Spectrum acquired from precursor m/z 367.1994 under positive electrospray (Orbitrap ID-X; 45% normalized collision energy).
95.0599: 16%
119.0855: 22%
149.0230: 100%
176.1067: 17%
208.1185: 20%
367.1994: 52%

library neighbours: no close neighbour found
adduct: [M+Na]+
neutral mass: 344.2100
formula: C20H28N2O3
rdbe: 8
groups: amide; benzene ring; piperidine
smiles: CCCC(=O)N1CCCC(COc2ccc(C(=O)NC3CC3)cc2)C1
name: 4-[(1-BUTANOYLPIPERIDIN-3-YL)METHOXY]-N-CYCLOPROPYLBENZAMIDE
